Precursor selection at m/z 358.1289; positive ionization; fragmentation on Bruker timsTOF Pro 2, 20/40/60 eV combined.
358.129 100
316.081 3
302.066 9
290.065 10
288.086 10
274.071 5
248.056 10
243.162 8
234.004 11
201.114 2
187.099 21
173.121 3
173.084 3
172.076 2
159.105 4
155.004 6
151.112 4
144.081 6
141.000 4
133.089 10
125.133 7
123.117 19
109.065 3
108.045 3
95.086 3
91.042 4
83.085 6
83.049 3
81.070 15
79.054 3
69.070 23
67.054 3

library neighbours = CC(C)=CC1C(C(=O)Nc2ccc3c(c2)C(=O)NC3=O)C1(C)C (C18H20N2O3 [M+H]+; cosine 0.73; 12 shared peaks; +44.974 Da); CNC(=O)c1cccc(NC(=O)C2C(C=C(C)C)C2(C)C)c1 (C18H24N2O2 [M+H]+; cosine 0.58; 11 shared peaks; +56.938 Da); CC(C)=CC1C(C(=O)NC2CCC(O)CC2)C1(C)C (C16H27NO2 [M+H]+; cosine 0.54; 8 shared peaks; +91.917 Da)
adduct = [M+H]+
candidate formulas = C17H21F2NO3S (+1.7 ppm), C11H17FN9O2P (-3.0 ppm), C13H23ClF2N3O2P (+8.9 ppm), C14H17F2N5O4 (-9.1 ppm); 75 CHNOPSFCl formulas within 10 ppm
formula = C17H21F2NO3S
groups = amide, sulfone, benzene ring
smiles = CC(C)=CC1C(C(=O)Nc2ccc(S(=O)(=O)C(F)F)cc2)C1(C)C
name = N-(4-difluoromethanesulfonylphenyl)-2,2-dimethyl-3-(2-methylprop-1-en-1-yl)cyclopropane-1-carboxamide
